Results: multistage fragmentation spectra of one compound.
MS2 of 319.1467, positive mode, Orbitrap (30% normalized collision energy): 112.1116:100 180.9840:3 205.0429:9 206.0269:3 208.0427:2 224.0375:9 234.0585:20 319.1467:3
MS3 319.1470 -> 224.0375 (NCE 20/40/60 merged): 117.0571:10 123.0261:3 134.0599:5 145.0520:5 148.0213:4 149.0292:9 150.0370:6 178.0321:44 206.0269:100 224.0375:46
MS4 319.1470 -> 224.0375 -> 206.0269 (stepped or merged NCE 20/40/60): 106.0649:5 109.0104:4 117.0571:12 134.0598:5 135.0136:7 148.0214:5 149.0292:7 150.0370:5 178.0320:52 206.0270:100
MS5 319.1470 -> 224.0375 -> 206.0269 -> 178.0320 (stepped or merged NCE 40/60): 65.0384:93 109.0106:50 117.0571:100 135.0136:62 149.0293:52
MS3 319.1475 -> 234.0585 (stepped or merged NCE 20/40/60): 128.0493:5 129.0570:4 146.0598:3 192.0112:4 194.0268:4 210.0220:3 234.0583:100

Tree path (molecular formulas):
C17H23N2O2S+ -(C5H11N)-> C12H12NO2S+
What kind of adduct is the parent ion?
[M+H]+
Composition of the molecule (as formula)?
C17H22N2O2S
SMILES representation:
CC(CS(=O)(=O)c1cccc2cccnc12)N1CCCCC1
